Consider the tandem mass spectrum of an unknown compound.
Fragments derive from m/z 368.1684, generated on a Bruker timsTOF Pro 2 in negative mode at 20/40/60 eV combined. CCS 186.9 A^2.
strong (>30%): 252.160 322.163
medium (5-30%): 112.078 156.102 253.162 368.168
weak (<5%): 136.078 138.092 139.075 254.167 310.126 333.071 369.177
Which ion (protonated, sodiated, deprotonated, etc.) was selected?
[M+HCOO]-
Neutral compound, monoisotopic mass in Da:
323.1708
What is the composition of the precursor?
C16H25F3NO5-
Propose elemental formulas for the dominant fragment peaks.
322.163 C15H23F3NO3-; 252.160 C14H22NO3-; 156.102 C8H14NO2-; 112.078 C6H10NO-
How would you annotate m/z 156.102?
C8H14NO2-
Which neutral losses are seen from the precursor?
CH2O2 (formic acid from the adduct) to 322.163
Molecular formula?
C15H24F3NO3
What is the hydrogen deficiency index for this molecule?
3
Q: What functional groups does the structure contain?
amide; alcohol; trifluoromethyl
Assigned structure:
O=C(CC1CCCCC1O)N1CCCC(O)(C(F)(F)F)CC1
